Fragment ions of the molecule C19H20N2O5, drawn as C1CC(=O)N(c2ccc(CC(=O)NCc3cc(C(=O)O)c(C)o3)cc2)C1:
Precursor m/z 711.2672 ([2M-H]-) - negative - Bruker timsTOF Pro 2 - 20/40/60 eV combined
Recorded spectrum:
strong (>30%): 355.131 [C19H19N2O5-]
medium (5-30%): 110.062 [C6H8NO-] 200.072 [C12H10NO2-] 311.141 [C18H19N2O3-]
Ion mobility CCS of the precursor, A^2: 252.3
